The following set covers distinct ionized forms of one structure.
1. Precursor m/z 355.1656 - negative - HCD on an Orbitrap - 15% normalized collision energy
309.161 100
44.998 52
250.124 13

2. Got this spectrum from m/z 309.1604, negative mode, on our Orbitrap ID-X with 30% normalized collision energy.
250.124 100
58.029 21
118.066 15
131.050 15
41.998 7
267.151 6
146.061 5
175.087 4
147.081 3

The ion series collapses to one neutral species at 310.1674 from 355.1656 as [M+HCOO]-; 310.1677 from 309.1604 as [M-H]-.
Q: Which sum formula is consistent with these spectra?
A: C19H22N2O2
Q: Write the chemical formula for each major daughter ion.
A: from the [M+HCOO]- precursor, 309.161 C19H21N2O2-, 250.124 C17H16NO-
Q: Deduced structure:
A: CC(=O)NC(Cc1ccccc1)C(=O)NC(C)c1ccccc1
Q: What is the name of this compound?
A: 2-(acetylamino)-3-phenyl-N-(1-phenylethyl)propanamide
